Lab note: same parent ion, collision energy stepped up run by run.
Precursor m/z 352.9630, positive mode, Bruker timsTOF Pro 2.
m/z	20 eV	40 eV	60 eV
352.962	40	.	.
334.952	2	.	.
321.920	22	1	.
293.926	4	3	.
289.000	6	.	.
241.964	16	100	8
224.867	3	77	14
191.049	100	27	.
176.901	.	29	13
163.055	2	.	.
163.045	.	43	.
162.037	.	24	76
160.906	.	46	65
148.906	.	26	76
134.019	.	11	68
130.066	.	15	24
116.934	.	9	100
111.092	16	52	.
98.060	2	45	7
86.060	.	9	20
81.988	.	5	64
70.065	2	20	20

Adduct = [M+H]+
Fragments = 321.920 C9H9BrNO3S2+; 224.867 C4H2BrO2S2+; 191.049 C6H11N2O3S+; 160.906 C4H2BrS+; 111.092 C6H11N2+; 98.060 C5H8NO+; 86.060 C4H8NO+; 81.988 C4H2S+
Formula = C10H13BrN2O3S2
Name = 1-[(5-bromothiophen-2-yl)sulfonyl]-N-methylpyrrolidine-3-carboxamide
Smiles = CNC(=O)C1CCN(S(=O)(=O)c2ccc(Br)s2)C1
